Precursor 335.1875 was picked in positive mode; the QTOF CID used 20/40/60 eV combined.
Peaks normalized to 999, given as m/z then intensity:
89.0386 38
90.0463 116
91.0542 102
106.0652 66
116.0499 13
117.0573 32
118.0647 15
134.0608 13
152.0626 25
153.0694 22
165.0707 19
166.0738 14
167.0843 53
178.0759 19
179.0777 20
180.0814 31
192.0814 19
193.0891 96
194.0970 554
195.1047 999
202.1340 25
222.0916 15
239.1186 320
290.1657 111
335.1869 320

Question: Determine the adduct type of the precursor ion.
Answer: [M+H]+
Question: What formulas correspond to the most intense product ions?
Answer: 290.1657 C19H20N3+, 239.1186 C15H15N2O+, 195.1047 C14H13N+, 194.0970 C14H12N+, 90.0463 C7H6+
Question: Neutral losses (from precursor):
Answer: CH3NO (formamide (or NH3 + CO)) to 290.1657
Question: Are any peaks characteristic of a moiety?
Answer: 91.0542 = benzyl/tropylium
Question: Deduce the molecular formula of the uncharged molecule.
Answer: C20H22N4O
Question: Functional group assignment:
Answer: amide; aniline nitrogen; benzene ring; pyrazole
Question: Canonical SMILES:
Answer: Cc1cc(C)n(Cc2cccc(NC(C(N)=O)c3ccccc3)c2)n1
